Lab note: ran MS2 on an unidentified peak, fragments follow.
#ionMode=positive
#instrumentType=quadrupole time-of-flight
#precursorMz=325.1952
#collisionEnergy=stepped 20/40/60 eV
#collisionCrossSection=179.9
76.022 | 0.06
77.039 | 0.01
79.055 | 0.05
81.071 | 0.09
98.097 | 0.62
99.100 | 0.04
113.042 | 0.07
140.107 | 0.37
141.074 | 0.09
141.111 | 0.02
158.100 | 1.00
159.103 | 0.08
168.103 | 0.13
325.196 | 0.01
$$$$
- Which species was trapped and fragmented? [M+H]+
- Provide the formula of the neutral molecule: C17H28N2O2S
- Identify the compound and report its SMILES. CC(=O)NC(CC1CCC1)C(=O)N1CCSC2CCCCC21
